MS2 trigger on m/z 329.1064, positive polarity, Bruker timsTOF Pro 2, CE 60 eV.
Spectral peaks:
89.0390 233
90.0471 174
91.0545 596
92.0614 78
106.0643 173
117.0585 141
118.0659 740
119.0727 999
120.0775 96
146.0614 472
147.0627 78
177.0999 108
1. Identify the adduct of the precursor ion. [M+H]+
2. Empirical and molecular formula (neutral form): C16H16N4O2S
3. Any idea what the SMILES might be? C(=O)(Cc1ccc(NCc2nc(-c3cccs3)no2)cc1)NC
